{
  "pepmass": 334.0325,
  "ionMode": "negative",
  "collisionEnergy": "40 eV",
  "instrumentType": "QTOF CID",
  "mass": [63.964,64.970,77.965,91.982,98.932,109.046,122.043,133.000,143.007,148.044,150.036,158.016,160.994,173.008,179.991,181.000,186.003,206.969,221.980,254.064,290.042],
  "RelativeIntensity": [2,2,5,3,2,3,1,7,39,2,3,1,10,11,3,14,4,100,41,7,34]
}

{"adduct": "[M-H]-", "neutral_mass": "335.0394", "candidate_formulas": "C10H9F3N5O3P (+0.8 ppm), C13H15ClFNO4S (+1.0 ppm), C9H20Cl2N3O2PS (+2.0 ppm); 97 CHNOPSFCl formulas within 10 ppm", "formula": "C13H15ClFNO4S", "fragments": "290.042 C12H14ClFNO2S-, 221.980 C7H6ClFNO2S-, 206.969 C7H5ClFO2S-, 173.008 C7H6FO2S-, 143.007 C7H5ClF-", "groups": "carboxylic acid, sulfonamide, benzene ring, pyrrolidine, aryl fluoride, aryl chloride", "smiles": "Cc1cc(S(=O)(=O)N2CC(C)C(C(=O)O)C2)c(Cl)cc1F"}
